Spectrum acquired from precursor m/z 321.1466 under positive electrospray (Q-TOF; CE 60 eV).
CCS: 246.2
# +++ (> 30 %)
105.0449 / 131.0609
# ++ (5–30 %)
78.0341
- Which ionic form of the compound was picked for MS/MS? [M+H]+
- Exact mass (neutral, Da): 320.1386
- Assignment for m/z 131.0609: C8H7N2+
- Which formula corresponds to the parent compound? C17H16N6O
- In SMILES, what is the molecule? O=C(NCc1cn2ccccc2n1)NCc1cn2ccccc2n1
